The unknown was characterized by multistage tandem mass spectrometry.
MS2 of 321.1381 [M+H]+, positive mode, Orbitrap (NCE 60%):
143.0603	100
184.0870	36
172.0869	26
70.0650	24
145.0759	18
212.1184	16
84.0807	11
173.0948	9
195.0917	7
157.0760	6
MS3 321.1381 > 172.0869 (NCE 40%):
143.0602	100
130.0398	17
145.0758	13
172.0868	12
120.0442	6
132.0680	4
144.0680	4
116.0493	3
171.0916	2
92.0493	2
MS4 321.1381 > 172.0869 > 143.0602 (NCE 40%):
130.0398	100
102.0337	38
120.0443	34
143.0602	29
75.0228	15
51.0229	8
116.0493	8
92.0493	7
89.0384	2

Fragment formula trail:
C15H21N4O2S+ -(C5H11NO2S)-> C10H10N3+ -(CH3N)-> C9H7N2+
formula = C15H20N4O2S
smiles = CS(=O)(=O)N(C)C1CCN(c2nc3ccccc3nc2C)C1
name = N-methyl-N-[1-(3-methylquinoxalin-2-yl)pyrrolidin-3-yl]methanesulfonamide
